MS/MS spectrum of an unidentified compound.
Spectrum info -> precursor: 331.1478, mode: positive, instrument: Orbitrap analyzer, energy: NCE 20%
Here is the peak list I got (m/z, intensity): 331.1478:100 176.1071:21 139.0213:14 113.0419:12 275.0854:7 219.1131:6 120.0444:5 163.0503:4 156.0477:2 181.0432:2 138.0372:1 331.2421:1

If [M+H]+ is correct, the neutral compound is 331.1478 - 1.0073 = 330.1405 Da.
Within 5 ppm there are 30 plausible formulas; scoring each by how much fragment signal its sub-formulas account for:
C10H24ClFN6OS +0.1 ppm, 62%
C9H24FN6O2PS +0.6 ppm, 66%
C18H22N2O2S +1.0 ppm, 100%
C8H20F2N8O2S +2.2 ppm, 66%
C15H23FN2O3S -2.5 ppm, 90%
Assigned: C18H22N2O2S; ppm error +1.0; rings + double bonds 9.
What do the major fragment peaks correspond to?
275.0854 C14H15N2O2S+, loss of butene (C4H8)
219.1131 C12H15N2O2+, loss of C6H8S
176.1071 C11H14NO+, loss of C7H9NOS
163.0503 C8H7N2O2+, loss of C10H16S
139.0213 C7H7OS+, loss of C11H16N2O
120.0444 C7H6NO+, loss of C11H17NOS
113.0419 C6H9S+, loss of C12H14N2O2
Rough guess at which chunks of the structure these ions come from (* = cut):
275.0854 *Oc1ccc(C=NNC(=O)c2csc(C)c2C)cc1
219.1131 *C(=O)NN=Cc1ccc(OCC(C)C)cc1
176.1071 *N=Cc1ccc(OCC(C)C)cc1
163.0503 *Oc1ccc(C=NNC(*)=O)cc1
Best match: N'-(4-isobutoxybenzylidene)-4,5-dimethyl-3-thiophenecarbohydrazide (C18H22N2O2S), SMILES Cc1scc(C(=O)NN=Cc2ccc(OCC(C)C)cc2)c1C
Any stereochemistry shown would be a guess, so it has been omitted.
